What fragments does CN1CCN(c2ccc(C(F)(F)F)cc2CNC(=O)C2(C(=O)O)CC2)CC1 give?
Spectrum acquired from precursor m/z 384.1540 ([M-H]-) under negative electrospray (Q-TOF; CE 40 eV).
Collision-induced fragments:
m/z  I  Ion
84.047  275  C4H6NO-
145.027  1000  C7H4F3-
154.047  123  C8H6F2N-
160.037  51  C7H5F3N-
174.055  819  C8H7F3N-
180.063  167  C10H8F2N-
198.054  41  C10H7F3N-
200.070  65  C10H9F3N-
240.063  95
241.072  156  C12H10F3NO-
243.113  489  C14H15N2O2-
340.164  425  C17H21F3N3O-
CCS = 190.2
